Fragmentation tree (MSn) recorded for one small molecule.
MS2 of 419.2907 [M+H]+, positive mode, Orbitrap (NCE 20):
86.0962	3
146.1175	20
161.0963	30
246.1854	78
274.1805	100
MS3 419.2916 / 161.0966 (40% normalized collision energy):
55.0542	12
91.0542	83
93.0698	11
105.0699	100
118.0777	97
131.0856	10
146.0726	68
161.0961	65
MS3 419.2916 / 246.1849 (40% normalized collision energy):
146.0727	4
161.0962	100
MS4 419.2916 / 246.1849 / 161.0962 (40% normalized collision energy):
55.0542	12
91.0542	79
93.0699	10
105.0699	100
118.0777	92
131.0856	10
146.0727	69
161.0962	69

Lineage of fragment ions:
C24H39N2O4+, minus C13H26N2O3 gives C11H13O+
C24H39N2O4+, minus C8H15NO3 gives C16H24NO+, minus C5H11N gives C11H13O+
Q: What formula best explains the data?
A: C24H38N2O4
Q: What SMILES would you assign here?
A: COC(=O)C(CC(C)C)NC(=O)C(CC(C)C)NC(=O)c1ccc(C(C)(C)C)cc1
Q: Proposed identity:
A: methyl N-((4-tert-butylphenyl)carbonyl)leucylleucinate
